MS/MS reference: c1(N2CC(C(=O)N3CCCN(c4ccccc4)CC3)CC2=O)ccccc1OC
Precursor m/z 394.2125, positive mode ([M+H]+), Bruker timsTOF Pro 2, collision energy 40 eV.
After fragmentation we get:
above 30% of base peak at m/z 136.0763.
5-30% at m/z 120.0449, 121.0526, 259.1446.
below 5% at m/z 158.0969, 231.1129.
